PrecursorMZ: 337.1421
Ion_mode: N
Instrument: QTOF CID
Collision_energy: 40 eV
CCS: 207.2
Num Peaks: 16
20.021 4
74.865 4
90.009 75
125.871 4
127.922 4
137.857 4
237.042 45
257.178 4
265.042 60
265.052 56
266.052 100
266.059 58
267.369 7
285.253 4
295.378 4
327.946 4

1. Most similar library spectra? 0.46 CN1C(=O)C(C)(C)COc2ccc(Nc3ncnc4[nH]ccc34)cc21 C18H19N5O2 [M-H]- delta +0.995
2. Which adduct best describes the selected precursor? [M-H]-
3. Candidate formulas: C17H18N6O2 (+0.7 ppm), C15H31O2PS2 (-2.8 ppm), C19H27ClOS (+6.7 ppm), C25H19F (+6.8 ppm), C15H17F3N6 (+8.0 ppm); 54 CHNOPSFCl formulas within 10 ppm
4. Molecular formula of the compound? C17H18N6O2
5. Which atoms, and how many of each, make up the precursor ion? C17H17N6O2-
6. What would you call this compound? 3,3,5-trimethyl-7-({1H-pyrazolo[3,4-d]pyrimidin-4-yl}amino)-2,3,4,5-tetrahydro-1,5-benzoxazepin-4-one
7. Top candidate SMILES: CN1C(=O)C(C)(C)COc2ccc(Nc3ncnc4[nH]ncc34)cc21
